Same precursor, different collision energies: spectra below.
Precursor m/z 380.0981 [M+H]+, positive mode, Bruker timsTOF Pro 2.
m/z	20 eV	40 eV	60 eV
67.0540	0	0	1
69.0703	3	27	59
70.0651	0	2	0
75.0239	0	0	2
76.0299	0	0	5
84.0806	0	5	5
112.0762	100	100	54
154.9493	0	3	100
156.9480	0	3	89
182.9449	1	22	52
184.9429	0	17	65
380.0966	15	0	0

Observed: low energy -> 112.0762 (C6H10NO+) base peak; high energy -> 154.9493 (C6H4Br+) base peak.
- What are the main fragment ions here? 182.9449 C7H4BrO+, 154.9493 C6H4Br+, 112.0762 C6H10NO+, 69.0703 C5H9+
- What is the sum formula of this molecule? C17H22BrN3O2
- Name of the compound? 1-(3-bromobenzoyl)-4-(piperidine-1-carbonyl)piperazine
- In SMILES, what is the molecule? O=C(c1cccc(Br)c1)N1CCN(C(=O)N2CCCCC2)CC1
